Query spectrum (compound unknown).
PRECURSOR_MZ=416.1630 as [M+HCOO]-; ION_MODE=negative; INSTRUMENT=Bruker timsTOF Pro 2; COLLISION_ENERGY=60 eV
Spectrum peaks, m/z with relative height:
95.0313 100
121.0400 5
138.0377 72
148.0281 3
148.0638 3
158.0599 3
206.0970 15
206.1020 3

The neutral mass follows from [M+HCOO]- as 416.1630 - 44.9982 = 371.1648 Da.
Searched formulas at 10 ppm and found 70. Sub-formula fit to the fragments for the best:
C20H22FN3O3 +0.7 ppm, 100%
C18H24F3N3S +1.3 ppm, 100%
C10H20F3N9O3 +1.8 ppm, 100%
C13H19F2N9O2 +4.9 ppm, 100%
C20H22FN3O3 or C18H24F3N3S? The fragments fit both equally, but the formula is C20H22FN3O3 (+0.7 ppm, RDBE 11).
Peak-by-peak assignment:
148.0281 C7H4N2O2-, loss of C14H19FNO3
138.0377 C7H5FNO-, loss of C14H18N2O4
121.0400 C6H5N2O-, loss of C15H18FNO4
95.0313 C6H4F-, loss of C15H19N3O5
Solution: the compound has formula C20H22FN3O3 and SMILES C(NC(=O)C1CCN(C(=O)c2ccc(F)cc2)CC1)c1ccc(OC)nc1.
